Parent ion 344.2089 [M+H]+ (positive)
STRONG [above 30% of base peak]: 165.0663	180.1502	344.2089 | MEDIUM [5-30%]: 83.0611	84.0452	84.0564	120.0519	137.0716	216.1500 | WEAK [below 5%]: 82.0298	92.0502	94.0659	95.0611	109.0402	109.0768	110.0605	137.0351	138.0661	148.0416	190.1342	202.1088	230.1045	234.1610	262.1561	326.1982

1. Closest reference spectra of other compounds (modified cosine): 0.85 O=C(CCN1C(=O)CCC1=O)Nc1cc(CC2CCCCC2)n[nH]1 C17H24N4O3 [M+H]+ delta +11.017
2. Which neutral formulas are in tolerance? C13H28F3N5S (-0.4 ppm), C18H25N5O2 (+2.3 ppm), C14H31ClFN3O3 (-6.3 ppm); 28 CHNOPSFCl formulas within 10 ppm
3. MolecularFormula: C18H25N5O2
4. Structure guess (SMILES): c1(C2CCCCCC2)cc(NC(=O)CCc2nc(C3CC3)no2)n[nH]1
5. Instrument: Bruker timsTOF Pro 2
6. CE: 20/40/60 eV combined
7. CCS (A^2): 191.6
